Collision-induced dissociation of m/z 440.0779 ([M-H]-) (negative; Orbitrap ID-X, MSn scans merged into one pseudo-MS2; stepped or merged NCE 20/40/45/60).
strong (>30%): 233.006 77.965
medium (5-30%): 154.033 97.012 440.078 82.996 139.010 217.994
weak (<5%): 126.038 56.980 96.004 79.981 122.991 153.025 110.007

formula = C18H23N3O4S3
fragments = 233.006 C7H9N2O3S2-, 154.033 C7H8NOS-, 97.012 C5H5S-, 82.996 C4H3S-, 77.965 NO2S-
groups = amide; sulfonamide; piperidine; thiophene
smiles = CN(C)C(=O)c1csc(S(=O)(=O)N2CCC(C(=O)NCc3cccs3)CC2)c1
name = 1-{[4-(DIMETHYLCARBAMOYL)THIOPHEN-2-YL]SULFONYL}-N-[(THIOPHEN-2-YL)METHYL]PIPERIDINE-4-CARBOXAMIDE
